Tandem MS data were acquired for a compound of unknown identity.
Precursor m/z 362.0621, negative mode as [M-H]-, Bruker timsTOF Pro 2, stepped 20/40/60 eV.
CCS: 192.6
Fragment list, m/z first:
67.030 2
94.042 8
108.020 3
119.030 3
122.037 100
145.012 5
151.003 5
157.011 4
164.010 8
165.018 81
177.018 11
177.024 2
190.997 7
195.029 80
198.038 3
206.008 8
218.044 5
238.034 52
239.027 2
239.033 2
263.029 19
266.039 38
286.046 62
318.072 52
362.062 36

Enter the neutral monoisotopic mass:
363.0689
What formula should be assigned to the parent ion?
C16H13FN3O4S-
Write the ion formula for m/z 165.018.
C9H6FS-
Which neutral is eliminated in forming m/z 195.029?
C6H5N3O3
Elemental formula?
C16H14FN3O4S
Functional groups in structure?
carboxylic acid, amide, methoxy, benzene ring, thiophene, pyrazole, aryl fluoride
Proper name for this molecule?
2-{3-[4-fluoro-3-(methoxymethyl)-1-benzothiophene-2-amido]-1H-pyrazol-1-yl}acetic acid
Which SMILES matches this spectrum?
COCc1c(C(=O)Nc2ccn(CC(=O)O)n2)sc2cccc(F)c12
